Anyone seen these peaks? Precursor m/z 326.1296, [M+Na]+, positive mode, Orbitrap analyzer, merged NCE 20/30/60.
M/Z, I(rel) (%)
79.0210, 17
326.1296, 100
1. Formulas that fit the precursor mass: C16H21N3OS (-0.5 ppm), C10H20F3N3O4 (-0.7 ppm), C11H24F2NO4P (-2.4 ppm), C18H22ClNO (+4.6 ppm); 13 CHNOPSFCl formulas within 5 ppm
2. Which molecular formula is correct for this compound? C16H21N3OS
